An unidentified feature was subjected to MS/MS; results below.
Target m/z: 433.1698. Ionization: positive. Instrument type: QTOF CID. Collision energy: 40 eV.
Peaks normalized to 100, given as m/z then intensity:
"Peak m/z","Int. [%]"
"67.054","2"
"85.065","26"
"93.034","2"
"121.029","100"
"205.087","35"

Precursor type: [M+H]+
Exact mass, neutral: 432.1616
Precursor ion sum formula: C23H27ClFN2O3+
Going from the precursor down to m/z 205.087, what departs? C11H14ClFN2
Identify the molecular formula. C23H26ClFN2O3
Compound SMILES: O=C(c1ccc(OCC2CCCO2)cc1)N1CCN(Cc2c(F)cccc2Cl)CC1
